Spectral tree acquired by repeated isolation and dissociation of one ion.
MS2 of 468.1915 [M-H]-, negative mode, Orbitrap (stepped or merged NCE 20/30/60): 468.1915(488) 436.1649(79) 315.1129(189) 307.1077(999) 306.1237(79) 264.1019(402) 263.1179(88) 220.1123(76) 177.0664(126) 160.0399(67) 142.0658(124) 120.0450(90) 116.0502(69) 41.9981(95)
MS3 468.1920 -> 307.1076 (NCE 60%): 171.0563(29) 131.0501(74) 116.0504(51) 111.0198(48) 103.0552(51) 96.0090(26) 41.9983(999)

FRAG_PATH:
C28H26N3O4- -(C10H11NO)-> C18H15N2O3-
1. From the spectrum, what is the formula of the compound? C28H27N3O4
2. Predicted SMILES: COC(=O)C(Cc1ccccc1)NC(=O)C(Cc1c[nH]c2ccccc12)NC(=O)c1ccccc1
